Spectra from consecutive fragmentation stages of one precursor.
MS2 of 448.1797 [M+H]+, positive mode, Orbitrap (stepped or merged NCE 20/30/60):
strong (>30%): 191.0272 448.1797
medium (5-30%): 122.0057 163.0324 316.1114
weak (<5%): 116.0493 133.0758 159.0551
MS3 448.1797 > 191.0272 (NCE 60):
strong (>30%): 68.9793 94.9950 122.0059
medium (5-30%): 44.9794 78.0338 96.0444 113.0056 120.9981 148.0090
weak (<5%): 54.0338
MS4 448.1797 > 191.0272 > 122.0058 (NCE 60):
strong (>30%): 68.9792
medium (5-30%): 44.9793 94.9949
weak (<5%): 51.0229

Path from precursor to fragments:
C24H26N5O2S+ -(C15H19N3O)-> C9H7N2OS+
Molecular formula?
C24H25N5O2S
SMILES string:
Cc1ccccc1-c1noc(CC2CCCN(C(=O)c3cc(-c4cccs4)nn3C)C2)n1
